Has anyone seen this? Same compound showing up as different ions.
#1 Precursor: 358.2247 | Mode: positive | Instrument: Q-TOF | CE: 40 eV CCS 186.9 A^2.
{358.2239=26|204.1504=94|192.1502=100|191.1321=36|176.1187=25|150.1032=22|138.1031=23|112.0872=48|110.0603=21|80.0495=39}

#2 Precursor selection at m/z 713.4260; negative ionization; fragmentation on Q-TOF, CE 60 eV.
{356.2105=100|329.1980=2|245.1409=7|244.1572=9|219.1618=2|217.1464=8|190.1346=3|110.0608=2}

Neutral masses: 357.2174 from 358.2247 as [M+H]+; 357.2166 from 713.4260 as [2M-H]-.
Formula	C19H27N5O2
Fragments	from the [2M-H]- precursor, 356.2105 C19H26N5O2-; 245.1409 C13H17N4O-; 244.1572 C13H18N5-; 217.1464 C12H17N4-; 190.1346 C11H16N3-
Smiles	CC(C)c1n[nH]c(C2CN(C(=O)C3(C#N)CCOCC3)CC2C2CC2)n1
